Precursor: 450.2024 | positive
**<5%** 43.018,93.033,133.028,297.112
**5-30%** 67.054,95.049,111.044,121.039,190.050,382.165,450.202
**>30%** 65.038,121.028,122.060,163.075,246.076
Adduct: [M+H]+
Formula: C25H27N3O5
Fragments: 163.075 C10H11O2+, 121.028 C7H5O2+, 65.038 C5H5+
Smiles: CCCOc1ccc(C(O)=C2C(=O)C(=O)N(CCCn3ccnc3)C2c2ccc(C)o2)cc1
Instrument: Orbitrap ID-X, MSn scans merged into one pseudo-MS2
Collision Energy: merged NCE 20/30/40/60
